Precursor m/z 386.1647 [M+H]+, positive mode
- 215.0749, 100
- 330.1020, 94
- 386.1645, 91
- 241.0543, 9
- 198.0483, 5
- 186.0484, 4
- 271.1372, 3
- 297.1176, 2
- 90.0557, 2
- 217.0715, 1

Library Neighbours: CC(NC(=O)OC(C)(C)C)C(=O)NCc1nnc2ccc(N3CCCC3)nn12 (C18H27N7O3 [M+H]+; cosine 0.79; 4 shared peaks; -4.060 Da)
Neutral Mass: 385.1568
Candidate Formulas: C17H17F2N9 (-0.2 ppm), C18H25ClFN3O3 (+1.5 ppm), C21H24ClN3O2 (+4.5 ppm), C19H28FNO2S2 (+7.5 ppm), C18H24FNO7 (+9.7 ppm); 87 CHNOPSFCl formulas within 10 ppm
Formula: C18H25ClFN3O3
Neutral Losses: C4H8 (butene) to 330.1020
Smiles: CC(C)(C)N1CCC(NC(=O)NCCC(=O)O)C1c1ccc(Cl)c(F)c1
Instrument: Bruker timsTOF Pro 2
Collision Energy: 20 eV
Ccs: 191.0
